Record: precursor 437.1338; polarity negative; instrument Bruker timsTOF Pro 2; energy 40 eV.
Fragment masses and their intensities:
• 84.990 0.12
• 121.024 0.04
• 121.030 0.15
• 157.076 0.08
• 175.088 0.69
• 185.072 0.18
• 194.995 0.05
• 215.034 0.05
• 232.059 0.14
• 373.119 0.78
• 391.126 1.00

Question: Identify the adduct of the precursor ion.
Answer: [M+HCOO]-
Question: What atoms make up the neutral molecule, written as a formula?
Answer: C20H19F3N2O3
Question: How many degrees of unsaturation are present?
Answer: 11
Question: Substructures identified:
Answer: amide, benzene ring, trifluoromethyl
Question: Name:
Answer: 1-{3-[4-(trifluoromethoxy)phenyl]propanoyl}-1,2,3,4-tetrahydroquinoline-5-carboxamide
Question: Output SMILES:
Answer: NC(=O)c1cccc2c1CCCN2C(=O)CCc1ccc(OC(F)(F)F)cc1
